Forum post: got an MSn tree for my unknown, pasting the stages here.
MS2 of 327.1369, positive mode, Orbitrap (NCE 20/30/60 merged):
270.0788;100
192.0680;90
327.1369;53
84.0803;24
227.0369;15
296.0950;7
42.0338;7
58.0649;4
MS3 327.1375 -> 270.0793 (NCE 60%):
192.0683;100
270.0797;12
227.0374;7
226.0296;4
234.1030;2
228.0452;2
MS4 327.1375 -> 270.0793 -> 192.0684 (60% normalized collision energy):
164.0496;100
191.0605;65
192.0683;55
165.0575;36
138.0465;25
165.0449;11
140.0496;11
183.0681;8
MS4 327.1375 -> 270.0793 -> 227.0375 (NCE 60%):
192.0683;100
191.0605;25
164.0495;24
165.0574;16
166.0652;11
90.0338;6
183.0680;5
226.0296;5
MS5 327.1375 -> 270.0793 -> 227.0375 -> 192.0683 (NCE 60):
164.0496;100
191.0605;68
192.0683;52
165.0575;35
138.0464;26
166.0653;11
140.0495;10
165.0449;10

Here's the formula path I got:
C18H20ClN4+ -(C3H7N)-> C15H13ClN3+ -(C2H5ClN)-> C13H8N2+
C18H20ClN4+ -(C3H7N)-> C15H13ClN3+ -(C2H5N)-> C13H8ClN2+ -(Cl)-> C13H8N2+
Identify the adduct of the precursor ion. [M+H]+
Assigned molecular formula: C18H19ClN4
Class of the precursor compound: Benzodiazepines / Dibenzodiazepines
Known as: clozapine
Tentative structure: CN1CCN(C2=Nc3cc(Cl)ccc3Nc3ccccc32)CC1
